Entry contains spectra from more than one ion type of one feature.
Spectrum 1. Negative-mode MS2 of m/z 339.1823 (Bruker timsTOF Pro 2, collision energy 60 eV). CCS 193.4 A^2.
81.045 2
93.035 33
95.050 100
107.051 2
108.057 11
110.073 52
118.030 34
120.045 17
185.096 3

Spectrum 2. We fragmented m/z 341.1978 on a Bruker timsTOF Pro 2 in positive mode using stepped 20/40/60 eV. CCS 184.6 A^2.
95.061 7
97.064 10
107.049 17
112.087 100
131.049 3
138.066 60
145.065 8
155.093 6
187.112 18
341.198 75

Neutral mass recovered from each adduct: 340.1896 from 339.1823 as [M-H]-, 340.1905 from 341.1978 as [M+H]+.
FORMULA	C19H24N4O2
FRAGMENTS	from the [M-H]- precursor, 120.045 C7H6NO-, 118.030 C7H4NO-, 110.073 C5H8N3-, 95.050 C6H7O-, 93.035 C6H5O-
SMILES	Cc1cc(NC(=O)NC2CC3(CCCC3)Oc3ccccc32)n(C)n1
